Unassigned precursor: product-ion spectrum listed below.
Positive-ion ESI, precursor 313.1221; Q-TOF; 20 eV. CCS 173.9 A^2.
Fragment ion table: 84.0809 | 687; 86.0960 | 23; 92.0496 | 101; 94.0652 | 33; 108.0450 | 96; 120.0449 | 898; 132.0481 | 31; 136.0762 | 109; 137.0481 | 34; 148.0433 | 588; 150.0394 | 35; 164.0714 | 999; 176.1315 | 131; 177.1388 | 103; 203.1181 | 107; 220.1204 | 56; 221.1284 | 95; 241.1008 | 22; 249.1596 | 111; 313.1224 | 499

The [M+H]+ assignment implies a neutral mass of 313.1221 - 1.0073 = 312.1148 Da.
Candidates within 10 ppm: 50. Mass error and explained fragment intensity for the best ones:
C12H14F2N6O2 +0.6 ppm, 93%
C13H18FN4O2P -1.0 ppm, 96%
C14H20N2O4S +1.4 ppm, 99%
Most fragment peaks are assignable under C14H20N2O4S, so it is kept (+1.4 ppm, RDBE 6).
Identify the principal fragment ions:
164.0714 C9H10NO2+, loss of C5H11NO2S
148.0433 C5H10NO2S+, loss of C9H11NO2
136.0762 C8H10NO+, loss of C6H11NO3S
120.0449 C7H6NO+, loss of C7H15NO3S
84.0809 C5H10N+, loss of C9H11NO4S; tetrahydropyridinium (piperidine type)
Which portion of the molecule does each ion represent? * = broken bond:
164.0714 *Nc1ccc(C(=O)OCC)cc1
148.0433 *S(=O)(=O)N1CCCCC1
120.0449 *Nc1ccc(C(*)=O)cc1
84.0809 *N1CCCCC1
Formula C14H20N2O4S - structure C(C)OC(=O)c1ccc(NS(=O)(=O)N2CCCCC2)cc1.
